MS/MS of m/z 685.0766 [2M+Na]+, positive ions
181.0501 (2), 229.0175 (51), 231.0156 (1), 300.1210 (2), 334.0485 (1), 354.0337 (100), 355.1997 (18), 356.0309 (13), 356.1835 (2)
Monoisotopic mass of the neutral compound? 331.0434
Formula: C17H14ClNO2S
Instrument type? Bruker timsTOF Pro 2
Which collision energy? stepped 20/40/60 eV
CCS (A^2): 253.6
